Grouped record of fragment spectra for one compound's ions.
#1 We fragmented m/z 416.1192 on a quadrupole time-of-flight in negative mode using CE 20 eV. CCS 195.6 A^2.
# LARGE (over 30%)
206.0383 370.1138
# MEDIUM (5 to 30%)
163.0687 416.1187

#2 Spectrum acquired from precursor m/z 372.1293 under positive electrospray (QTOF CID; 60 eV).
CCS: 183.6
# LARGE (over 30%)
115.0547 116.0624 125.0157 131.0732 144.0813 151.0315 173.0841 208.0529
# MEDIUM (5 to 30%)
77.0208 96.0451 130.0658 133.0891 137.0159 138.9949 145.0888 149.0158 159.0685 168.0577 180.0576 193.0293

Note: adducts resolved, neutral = 371.1210 from 416.1192 as [M+HCOO]-, 371.1220 from 372.1293 as [M+H]+.
formula	C17H20ClF2N3O2
fragments	from the [M+H]+ precursor, 208.0529 C11H11ClNO+; 180.0576 C10H11ClN+; 144.0813 C10H10N+; 131.0732 C9H9N+; 115.0547 C9H7+
smiles	CN1C(=O)CC(NC(=O)NCCC2CC2(F)F)C1c1ccc(Cl)cc1
name	1-[2-(4-chlorophenyl)-1-methyl-5-oxopyrrolidin-3-yl]-3-[2-(2,2-difluorocyclopropyl)ethyl]urea
